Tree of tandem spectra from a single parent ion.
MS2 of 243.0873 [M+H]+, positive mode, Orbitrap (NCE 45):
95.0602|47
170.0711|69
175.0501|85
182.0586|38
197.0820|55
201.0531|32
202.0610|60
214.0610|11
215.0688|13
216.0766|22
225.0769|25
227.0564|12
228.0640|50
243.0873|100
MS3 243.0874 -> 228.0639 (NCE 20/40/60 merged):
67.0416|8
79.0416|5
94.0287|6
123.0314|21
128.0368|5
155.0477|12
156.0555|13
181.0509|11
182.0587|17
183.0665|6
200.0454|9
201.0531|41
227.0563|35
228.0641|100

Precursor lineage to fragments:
C12H11N4O2+ -(CH3)-> C11H8N4O2+
Which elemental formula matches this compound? C12H10N4O2
What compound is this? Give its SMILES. Cn1cc(-c2cn3ccc(C(=O)O)cc3n2)cn1
